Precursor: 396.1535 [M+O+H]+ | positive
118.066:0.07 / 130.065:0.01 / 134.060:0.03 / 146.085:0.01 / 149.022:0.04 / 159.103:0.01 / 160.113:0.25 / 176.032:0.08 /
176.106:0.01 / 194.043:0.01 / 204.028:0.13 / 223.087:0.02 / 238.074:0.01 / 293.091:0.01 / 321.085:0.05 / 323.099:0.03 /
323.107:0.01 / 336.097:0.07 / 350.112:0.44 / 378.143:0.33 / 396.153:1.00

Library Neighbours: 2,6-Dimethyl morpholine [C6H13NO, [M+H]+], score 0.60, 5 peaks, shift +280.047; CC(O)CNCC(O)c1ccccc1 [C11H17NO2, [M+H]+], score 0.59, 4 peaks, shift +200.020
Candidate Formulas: C19H20F3N3O2 (+1.4 ppm), C24H23ClFN (+2.6 ppm), C16H21N5O6 (+5.6 ppm); 93 CHNOPSFCl formulas within 10 ppm
Formula: C19H20F3N3O2
Precursor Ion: C19H21F3N3O3+
Neutral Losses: H2O (water) to 378.143
Rdbe: 10
Groups: amide, tertiary amine, benzene ring, pyridine, trifluoromethyl
Smiles: CCCN1Cc2cccc(NC(=O)c3ccnc(OCC(F)(F)F)c3)c2C1
Name: N-(2-propyl-2,3-dihydro-1H-isoindol-4-yl)-2-(2,2,2-trifluoroethoxy)pyridine-4-carboxamide
Instrument: Bruker timsTOF Pro 2
Collision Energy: 20/40/60 eV combined
Ccs: 196.9
